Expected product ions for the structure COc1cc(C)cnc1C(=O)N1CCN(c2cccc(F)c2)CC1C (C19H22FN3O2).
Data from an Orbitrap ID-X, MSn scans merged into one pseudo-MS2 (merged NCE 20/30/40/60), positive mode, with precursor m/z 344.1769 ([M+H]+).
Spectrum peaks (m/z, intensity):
65.039 [100] 66.034 [3] 67.042 [4] 82.065 [2] 92.049 [67] 110.060 [21] 122.060 [15] 125.047 [6] 140.071 [15] 150.055 [10] 187.087 [4] 344.177 [2]
